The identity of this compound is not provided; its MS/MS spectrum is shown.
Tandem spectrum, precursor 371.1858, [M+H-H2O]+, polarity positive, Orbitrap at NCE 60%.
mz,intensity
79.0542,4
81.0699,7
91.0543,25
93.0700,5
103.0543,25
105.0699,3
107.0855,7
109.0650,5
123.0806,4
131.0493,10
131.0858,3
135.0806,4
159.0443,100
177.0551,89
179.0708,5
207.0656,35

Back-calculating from [M+H-H2O]+, 371.1858 + 17.0033 yields a neutral mass of 388.1891 Da.
5 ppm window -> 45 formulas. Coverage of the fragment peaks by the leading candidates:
C15H28N6O4S -0.5 ppm, 100%
C22H28O6 +1.3 ppm, 100%
C20H30F2O3S +1.8 ppm, 100%
Candidate C22H28O6 preferred (+1.3 ppm, RDBE 9); candidates such as C15H28N6O4S achieve the same coverage only with more heteroatom kinds.
Interpretation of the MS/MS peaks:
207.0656 C11H11O4+, loss of C11H16O
177.0551 C10H9O3+, loss of C12H18O2
159.0443 C10H7O2+, loss of C12H20O3
103.0543 C8H7+, loss of C14H20O5
91.0543 C7H7+, loss of C15H20O5; benzyl/tropylium
Verdict: Mycophenolic acid IV, formula C22H28O6, SMILES C(C=C(C)CCC=C(C)CCC(=O)O)c1c(O)c2c(c(C)c1OC)COC2=O.
Which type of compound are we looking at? Lipids and lipid-like molecules > Prenol lipids > Terpene lactones
